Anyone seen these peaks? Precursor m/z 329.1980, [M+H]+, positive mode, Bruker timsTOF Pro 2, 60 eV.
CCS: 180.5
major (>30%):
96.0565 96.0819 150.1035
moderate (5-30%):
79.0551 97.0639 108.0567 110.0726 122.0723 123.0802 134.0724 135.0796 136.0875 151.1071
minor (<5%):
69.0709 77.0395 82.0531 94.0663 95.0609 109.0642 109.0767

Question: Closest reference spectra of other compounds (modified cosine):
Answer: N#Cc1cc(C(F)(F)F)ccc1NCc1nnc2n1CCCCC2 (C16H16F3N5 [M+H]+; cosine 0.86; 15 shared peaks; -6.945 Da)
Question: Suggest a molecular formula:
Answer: C18H24N4O2
Question: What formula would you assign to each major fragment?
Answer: 150.1035 C8H12N3+, 136.0875 C7H10N3+, 123.0802 C8H11O+, 122.0723 C6H8N3+, 96.0565 C4H6N3+
Question: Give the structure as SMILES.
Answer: CCNC(=O)c1cccc(C)c1OCc1nnc2n1CCCCC2
